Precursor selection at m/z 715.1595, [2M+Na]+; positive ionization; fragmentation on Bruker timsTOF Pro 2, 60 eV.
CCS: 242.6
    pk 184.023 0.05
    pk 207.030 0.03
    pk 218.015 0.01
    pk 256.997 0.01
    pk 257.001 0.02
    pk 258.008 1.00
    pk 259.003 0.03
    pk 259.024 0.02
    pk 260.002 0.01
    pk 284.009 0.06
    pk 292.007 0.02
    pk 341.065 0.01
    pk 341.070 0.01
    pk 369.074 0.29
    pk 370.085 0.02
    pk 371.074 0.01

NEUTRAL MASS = 346.0848
FORMULA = C14H14N6O3S
GROUPS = thioether; benzene ring
SMILES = CC(C)n1nnnc1SCc1nc(-c2ccc3c(c2)OCO3)no1
